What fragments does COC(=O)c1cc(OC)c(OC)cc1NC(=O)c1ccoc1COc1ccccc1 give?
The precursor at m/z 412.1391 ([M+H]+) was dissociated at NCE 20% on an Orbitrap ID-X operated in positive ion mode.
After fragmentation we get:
Tall (> 30 %) at m/z 286.071 / 318.097.
Medium (5–30 %) at m/z 242.081 / 201.055 / 180.065 / 274.107 / 259.084.
Short (≤ 5 %) at m/z 192.065 / 206.081 / 212.092.
